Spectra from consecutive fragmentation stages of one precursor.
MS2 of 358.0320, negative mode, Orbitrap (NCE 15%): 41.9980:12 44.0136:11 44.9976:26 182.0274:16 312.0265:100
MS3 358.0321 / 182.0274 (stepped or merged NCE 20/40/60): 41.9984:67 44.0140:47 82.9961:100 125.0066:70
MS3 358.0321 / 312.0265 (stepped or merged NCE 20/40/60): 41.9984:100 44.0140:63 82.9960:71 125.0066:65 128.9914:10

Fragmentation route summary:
C15H14ClFNO4S-, minus C7H6ClFO2 gives C8H8NO2S-
C15H14ClFNO4S-, minus CH2O2 gives C14H12ClFNO2S-
What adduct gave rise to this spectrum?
[M+HCOO]-
Proposed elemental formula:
C14H13ClFNO2S
Candidate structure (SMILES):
O=C(NCCC(O)c1cccs1)c1c(F)cccc1Cl
